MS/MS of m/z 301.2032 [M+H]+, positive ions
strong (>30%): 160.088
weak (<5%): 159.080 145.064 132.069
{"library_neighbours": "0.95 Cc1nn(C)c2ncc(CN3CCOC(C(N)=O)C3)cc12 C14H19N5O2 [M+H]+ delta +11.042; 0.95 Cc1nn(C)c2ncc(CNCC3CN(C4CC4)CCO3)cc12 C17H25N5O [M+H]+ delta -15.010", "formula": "C17H24N4O", "fragments": "160.088 C9H10N3+", "name": "2-cyclobutyl-4-({1,3-dimethyl-1H-pyrazolo[3,4-b]pyridin-5-yl}methyl)morpholine", "smiles": "Cc1nn(C)c2ncc(CN3CCOC(C4CCC4)C3)cc12", "instrument": "Bruker timsTOF Pro 2", "collision_energy": "40 eV", "ccs": "179.8"}
